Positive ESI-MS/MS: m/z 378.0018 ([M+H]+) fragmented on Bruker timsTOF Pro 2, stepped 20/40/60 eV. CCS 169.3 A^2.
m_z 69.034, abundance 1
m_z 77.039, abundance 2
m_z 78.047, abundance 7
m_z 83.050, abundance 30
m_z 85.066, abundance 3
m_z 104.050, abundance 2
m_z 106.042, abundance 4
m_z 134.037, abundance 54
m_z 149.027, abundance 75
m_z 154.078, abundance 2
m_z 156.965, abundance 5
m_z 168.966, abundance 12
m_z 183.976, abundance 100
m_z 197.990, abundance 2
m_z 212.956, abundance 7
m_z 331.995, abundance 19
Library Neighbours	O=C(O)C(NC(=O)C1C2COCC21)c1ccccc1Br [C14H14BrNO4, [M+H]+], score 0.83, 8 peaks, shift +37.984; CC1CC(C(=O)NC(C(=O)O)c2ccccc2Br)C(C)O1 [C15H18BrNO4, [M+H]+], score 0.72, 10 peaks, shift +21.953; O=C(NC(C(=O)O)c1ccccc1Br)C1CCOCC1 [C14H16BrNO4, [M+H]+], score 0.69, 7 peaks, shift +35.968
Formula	C13H16BrNO5S
Precursor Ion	C13H17BrNO5S+
Rdbe	6
Groups	carboxylic acid, sulfonamide, benzene ring, aryl bromide
Smiles	N(C(C(=O)O)c1ccccc1Br)S(=O)(=O)CC1CCOC1
